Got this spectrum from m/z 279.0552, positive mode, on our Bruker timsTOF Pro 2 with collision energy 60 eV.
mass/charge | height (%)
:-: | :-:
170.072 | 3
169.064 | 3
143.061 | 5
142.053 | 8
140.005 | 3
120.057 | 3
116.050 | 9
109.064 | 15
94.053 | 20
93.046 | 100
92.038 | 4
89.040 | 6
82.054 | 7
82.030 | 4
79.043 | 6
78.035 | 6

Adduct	[M+H]+
Formula	C11H10N4O3S
Fragments	94.053 C5H6N2+, 93.046 C5H5N2+, 78.035 C5H4N+
Name	3-(pyridine-3-sulfonamido)pyridine-4-carboxamide
Smiles	NC(=O)c1ccncc1NS(=O)(=O)c1cccnc1
